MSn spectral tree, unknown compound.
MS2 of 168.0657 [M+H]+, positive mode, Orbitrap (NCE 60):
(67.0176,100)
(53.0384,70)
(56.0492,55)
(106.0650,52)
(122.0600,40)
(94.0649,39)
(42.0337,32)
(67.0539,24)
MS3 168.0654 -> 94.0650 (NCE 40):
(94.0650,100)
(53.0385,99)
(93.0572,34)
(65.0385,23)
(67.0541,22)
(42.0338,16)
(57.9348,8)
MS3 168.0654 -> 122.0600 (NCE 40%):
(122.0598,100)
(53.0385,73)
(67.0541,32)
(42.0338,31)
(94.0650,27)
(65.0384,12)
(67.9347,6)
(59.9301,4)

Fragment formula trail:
C8H10NO3+ -(C2H2O3)-> C6H8N+
C8H10NO3+ -(CH2O2)-> C7H8NO+
FORMULA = C8H9NO3
SMILES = c1(=O)cc(C)n(C)cc1C(=O)O
